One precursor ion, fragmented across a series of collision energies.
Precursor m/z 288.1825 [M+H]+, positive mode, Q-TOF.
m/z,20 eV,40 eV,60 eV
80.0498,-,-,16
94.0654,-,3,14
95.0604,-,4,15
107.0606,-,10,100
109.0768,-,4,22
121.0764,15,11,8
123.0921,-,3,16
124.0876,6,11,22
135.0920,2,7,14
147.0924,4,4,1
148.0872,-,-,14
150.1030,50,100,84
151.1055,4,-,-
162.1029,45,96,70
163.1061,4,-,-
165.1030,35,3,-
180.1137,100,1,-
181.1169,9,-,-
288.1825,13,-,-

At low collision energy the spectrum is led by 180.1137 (C9H14N3O+); at high energy, 107.0606 (C6H7N2+) takes over.
Determine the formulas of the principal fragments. 180.1137 C9H14N3O+, 165.1030 C9H13N2O+, 162.1029 C9H12N3+, 150.1030 C8H12N3+, 148.0872 C8H10N3+, 135.0920 C8H11N2+, 124.0876 C6H10N3+, 123.0921 C7H11N2+
From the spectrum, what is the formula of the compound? C15H21N5O
What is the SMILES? Cc1cc(C)nc(NC2CCOC(c3ccnn3C)C2)n1
